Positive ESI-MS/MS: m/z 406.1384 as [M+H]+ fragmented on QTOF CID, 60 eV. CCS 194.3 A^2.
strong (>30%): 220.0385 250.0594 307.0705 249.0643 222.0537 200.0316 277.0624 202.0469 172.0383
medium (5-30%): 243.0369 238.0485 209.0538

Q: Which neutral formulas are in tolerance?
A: C13H25ClFN3O8 (-0.7 ppm), C20H18F3N3O3 (+2.7 ppm), C19H20FN3O6 (-6.1 ppm); 152 CHNOPSFCl formulas within 10 ppm
Q: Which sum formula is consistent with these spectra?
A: C20H18F3N3O3
Q: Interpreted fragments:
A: 307.0705 C15H10F3N2O2+, 249.0643 C13H8F3N2+, 220.0385 C14H6NO2+
Q: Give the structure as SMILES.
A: COCC1CN(C(=O)c2cc(-c3cccc(C(F)(F)F)c3)nc3onc(C)c23)C1
Q: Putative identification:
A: 3-(methoxymethyl)-1-{3-methyl-6-[3-(trifluoromethyl)phenyl]-[1,2]oxazolo[5,4-b]pyridine-4-carbonyl}azetidine
